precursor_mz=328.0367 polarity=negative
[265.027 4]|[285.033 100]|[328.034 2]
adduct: [M-H]-
candidate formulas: C10H8F5N3O4 (+1.5 ppm), C10H11F4N3O3S (-5.3 ppm), C10H12ClN7O2S (-6.7 ppm); 86 CHNOPSFCl formulas within 10 ppm
formula: C10H11F4N3O3S
smiles: NC(=O)NCCNc1ccc(F)cc1S(=O)(=O)C(F)(F)F
instrument: Bruker timsTOF Pro 2
collision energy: 20 eV
ccs: 173.2
